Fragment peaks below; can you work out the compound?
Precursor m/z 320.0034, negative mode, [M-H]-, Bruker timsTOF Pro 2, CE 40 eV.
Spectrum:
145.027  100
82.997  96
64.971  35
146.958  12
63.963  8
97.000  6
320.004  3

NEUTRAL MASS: 321.0105
PRECURSOR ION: C12H9F3NO2S2-
FRAGMENTS: 146.958 C4H3O2S2-; 145.027 C7H4F3-; 82.997 C4H3S-; 64.971 HO2S-; 63.963 O2S-
FORMULA: C12H10F3NO2S2
RDBE: 7
GROUPS: sulfonamide; benzene ring; thiophene; trifluoromethyl
SMILES: O=S(=O)(NCc1ccc(C(F)(F)F)cc1)c1cccs1
